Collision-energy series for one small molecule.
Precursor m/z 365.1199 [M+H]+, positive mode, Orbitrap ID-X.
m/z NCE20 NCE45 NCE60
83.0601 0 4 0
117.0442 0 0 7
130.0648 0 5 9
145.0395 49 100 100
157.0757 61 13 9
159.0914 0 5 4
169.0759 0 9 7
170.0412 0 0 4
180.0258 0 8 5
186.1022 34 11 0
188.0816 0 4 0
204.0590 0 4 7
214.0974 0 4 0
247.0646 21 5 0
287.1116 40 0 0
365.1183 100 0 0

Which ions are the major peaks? 157.0757 C10H9N2+
Which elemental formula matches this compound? C20H14F2N4O
Which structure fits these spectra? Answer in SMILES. O=C(c1cc2c(F)ccc(F)c2[nH]1)N1Cc2cnn(-c3ccccc3)c2C1
